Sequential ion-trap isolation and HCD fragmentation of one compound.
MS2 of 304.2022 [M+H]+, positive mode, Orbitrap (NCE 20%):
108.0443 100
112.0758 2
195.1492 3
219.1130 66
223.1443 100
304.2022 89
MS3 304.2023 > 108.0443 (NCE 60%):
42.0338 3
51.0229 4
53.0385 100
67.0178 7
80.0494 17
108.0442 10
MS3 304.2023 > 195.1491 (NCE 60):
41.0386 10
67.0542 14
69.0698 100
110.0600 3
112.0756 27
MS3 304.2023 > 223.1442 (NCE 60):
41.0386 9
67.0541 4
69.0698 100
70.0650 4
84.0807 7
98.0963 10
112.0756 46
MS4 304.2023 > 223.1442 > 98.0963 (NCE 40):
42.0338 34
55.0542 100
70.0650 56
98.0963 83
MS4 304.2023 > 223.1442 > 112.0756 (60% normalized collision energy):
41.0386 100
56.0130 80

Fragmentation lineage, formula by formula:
C17H26N3O2+ -(C11H20N2O)-> C6H6NO+
C17H26N3O2+ -(C6H7NO)-> C11H19N2O+
C17H26N3O2+ -(C5H7N)-> C12H19N2O2+ -(C6H7NO2)-> C6H12N+
C17H26N3O2+ -(C5H7N)-> C12H19N2O2+ -(C6H9NO)-> C6H10NO+
Formula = C17H25N3O2
Smiles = Cn1cccc1C(=O)N1CCC(C(=O)N2CCCCC2)CC1
